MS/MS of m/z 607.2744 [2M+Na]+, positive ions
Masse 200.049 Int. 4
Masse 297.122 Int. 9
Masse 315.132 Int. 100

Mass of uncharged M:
292.1423
What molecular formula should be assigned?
C15H20N2O4
Best-matching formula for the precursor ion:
C30H40N4NaO8+
Exercise: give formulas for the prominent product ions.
315.132 C15H20N2NaO4+, 297.122 C15H18N2NaO3+
Equivalents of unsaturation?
7
Structure, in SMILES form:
C1(COC)(C(N)=O)CCCN1C(=O)c1ccoc1C1CC1
Instrument:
Bruker timsTOF Pro 2
Which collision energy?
60 eV
CCS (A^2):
237.9
